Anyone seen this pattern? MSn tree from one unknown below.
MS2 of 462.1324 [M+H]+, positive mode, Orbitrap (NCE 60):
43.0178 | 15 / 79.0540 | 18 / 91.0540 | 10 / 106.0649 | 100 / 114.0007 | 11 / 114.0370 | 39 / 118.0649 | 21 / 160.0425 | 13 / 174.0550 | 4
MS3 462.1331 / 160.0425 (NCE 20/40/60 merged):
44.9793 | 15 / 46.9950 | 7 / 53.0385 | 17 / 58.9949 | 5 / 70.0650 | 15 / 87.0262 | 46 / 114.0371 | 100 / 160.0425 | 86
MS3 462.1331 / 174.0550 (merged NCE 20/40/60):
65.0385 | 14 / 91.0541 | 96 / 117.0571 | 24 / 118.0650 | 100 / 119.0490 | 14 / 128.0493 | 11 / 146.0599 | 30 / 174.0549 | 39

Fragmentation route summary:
C21H24N3O7S+, minus C15H14N2O5 gives C6H10NO2S+
C21H24N3O7S+, minus C11H16N2O5S gives C10H8NO2+
1. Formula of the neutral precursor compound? C21H23N3O7S
2. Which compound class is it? Organoheterocyclic compounds > Lactams > Beta lactams
3. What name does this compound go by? Lenampicillin
4. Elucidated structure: Cc1oc(=O)oc1COC(=O)C1N2C(=O)C(NC(=O)C(N)c3ccccc3)C2SC1(C)C
